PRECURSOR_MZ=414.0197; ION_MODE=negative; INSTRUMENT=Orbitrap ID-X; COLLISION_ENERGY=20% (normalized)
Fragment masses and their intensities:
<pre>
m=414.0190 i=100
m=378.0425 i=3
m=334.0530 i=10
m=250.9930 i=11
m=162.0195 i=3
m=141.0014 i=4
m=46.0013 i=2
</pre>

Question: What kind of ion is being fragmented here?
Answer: [M-H]-
Question: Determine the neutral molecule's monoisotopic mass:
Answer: 415.0281
Question: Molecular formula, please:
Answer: C20H14ClNO5S
Question: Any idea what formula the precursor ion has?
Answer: C20H13ClNO5S-
Question: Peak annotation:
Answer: 334.0530 C19H12NO3S-, 250.9930 C12H8ClO2S-, 141.0014 C6H5O2S-
Question: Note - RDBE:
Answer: 14
Question: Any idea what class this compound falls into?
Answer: Benzenoids > Benzene and substituted derivatives > Anilides
Question: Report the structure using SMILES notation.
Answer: O=C(Nc1ccccc1C(=O)O)c1cc(S(=O)(=O)c2ccccc2)ccc1Cl
